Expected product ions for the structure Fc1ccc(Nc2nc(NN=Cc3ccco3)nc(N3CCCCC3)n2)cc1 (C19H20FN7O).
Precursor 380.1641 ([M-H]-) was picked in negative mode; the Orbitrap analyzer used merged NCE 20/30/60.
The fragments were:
MAJOR [30-100%]	135.0354, 287.1416 [C14H16FN6-], 380.1629 [C19H19FN7O-]
MODERATE [5-30%]	41.0140 [CHN2-], 151.0977, 176.0927 [C8H10N5-]
MINOR [0-5%]	66.0090, 200.0367 [C9H3FN5-], 270.1151 [C14H13FN5-]
